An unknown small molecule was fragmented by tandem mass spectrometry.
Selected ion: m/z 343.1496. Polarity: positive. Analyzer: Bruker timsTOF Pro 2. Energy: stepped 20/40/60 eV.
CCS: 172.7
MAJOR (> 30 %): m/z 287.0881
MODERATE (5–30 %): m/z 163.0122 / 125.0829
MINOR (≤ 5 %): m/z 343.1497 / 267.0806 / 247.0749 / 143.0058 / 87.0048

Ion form [M+H]+; neutral M computed as 343.1496 - 1.0073 = 342.1423.
Mass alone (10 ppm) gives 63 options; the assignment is C14H17F3N6O, error +2.1 ppm, RDBE 8.
My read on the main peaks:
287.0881 C10H10F3N6O+, loss of butene (C4H8)
267.0806 C10H9F2N6O+, loss of C4H9F
247.0749 C10H8FN6O+, loss of C4H10F2
163.0122 C5H2F3N2O+, loss of C9H16N4
The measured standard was 1-tert-butyl-N-(4-cyclopropyl-4H-1,2,4-triazol-3-yl)-5-(trifluoromethyl)-1H-pyrazole-4-carboxamide (C14H17F3N6O), SMILES CC(C)(C)n1ncc(C(=O)Nc2nncn2C2CC2)c1C(F)(F)F.
